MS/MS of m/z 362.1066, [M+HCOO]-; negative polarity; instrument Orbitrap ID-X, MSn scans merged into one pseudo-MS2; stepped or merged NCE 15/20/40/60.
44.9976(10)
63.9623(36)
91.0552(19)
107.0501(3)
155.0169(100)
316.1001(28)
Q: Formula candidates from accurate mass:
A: C17H19NO3S (-0.5 ppm), C9H23N3O5S2 (+1.5 ppm), C12H26Cl2NO2P (+1.8 ppm), C18H12FN5 (+2.3 ppm); 25 CHNOPSFCl formulas within 5 ppm
Q: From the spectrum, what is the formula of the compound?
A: C17H19NO3S
Q: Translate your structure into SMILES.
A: Cc1ccc(S(=O)(=O)CCCC(=O)Nc2ccccc2)cc1
Q: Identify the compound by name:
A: N-phenyl-4-tosylbutanamide
